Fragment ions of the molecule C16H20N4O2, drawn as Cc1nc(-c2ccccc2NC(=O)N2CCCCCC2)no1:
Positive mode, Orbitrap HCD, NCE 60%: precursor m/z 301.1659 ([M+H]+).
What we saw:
{"ms2": [[55.0540,100,"C4H7+"],[83.0852,12,"C6H11+"],[98.0961,12,"C6H12N+"],[126.0910,5,"C7H12NO+"],[70.0649,3,"C4H8N+"],[81.0696,3,"C6H9+"],[100.1118,2,"C6H14N+"],[132.0554,2,"C7H6N3+"]]}
